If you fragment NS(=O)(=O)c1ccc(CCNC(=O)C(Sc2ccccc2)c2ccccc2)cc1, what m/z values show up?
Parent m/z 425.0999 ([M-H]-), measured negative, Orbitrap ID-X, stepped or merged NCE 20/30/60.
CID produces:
[225.0322, 100]; [199.0571, 69]; [197.0371, 17]; [182.0267, 61]; [118.0652, 55]; [41.9979, 16]
